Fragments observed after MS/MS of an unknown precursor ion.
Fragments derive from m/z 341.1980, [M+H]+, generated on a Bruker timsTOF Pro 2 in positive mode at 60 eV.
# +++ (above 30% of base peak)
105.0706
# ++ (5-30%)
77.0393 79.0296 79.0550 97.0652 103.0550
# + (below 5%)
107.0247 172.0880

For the [M+H]+ case the neutral comes to 341.1980 - 1.0073 = 340.1907 Da.
Mass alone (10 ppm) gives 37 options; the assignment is C19H24N4O2, error +2.3 ppm, RDBE 10.
Peak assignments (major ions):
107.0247 C5H3N2O+, loss of C14H22N2O
105.0706 C8H9+, loss of C11H16N4O2
103.0550 C8H7+, loss of C11H18N4O2
97.0652 C6H9O+, loss of C13H16N4O
79.0550 C6H7+, loss of C13H18N4O2
79.0296 C4H3N2+, loss of C15H22N2O2
77.0393 C6H5+, loss of C13H20N4O2; phenyl
Portions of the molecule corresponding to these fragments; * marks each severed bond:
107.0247 *C(=O)c1cnccn1
105.0706 *C(C)c1ccccc1
103.0550 *C(C)c1ccccc1
97.0652 *CC1(*)CCOCC1
Taken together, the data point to CC(NC1(CNC(=O)c2cnccn2)CCOCC1)c1ccccc1 (C19H24N4O2).
